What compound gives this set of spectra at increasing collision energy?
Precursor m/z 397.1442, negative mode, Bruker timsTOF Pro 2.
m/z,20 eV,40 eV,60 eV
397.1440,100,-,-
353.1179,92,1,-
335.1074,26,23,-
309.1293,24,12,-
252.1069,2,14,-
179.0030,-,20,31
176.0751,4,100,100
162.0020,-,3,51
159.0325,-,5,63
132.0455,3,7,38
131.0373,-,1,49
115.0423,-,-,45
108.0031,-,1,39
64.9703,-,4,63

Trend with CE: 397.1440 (C18H25N2O6S-) dominant early, 176.0751 (C7H14NO2S-) dominant late.
Q: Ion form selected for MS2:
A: [M-H]-
Q: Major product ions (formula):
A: 353.1179 C16H21N2O5S-, 335.1074 C16H19N2O4S-, 309.1293 C15H21N2O3S-, 252.1069 C13H18NO2S-, 176.0751 C7H14NO2S-, 162.0020 C8H4NOS-, 132.0455 C8H6NO-, 131.0373 C8H5NO-
Q: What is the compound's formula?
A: C18H26N2O6S
Q: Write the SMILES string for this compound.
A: CC(O)C(NC(=O)c1cccc(S(=O)(=O)N(C)C2CCCCC2)c1)C(=O)O
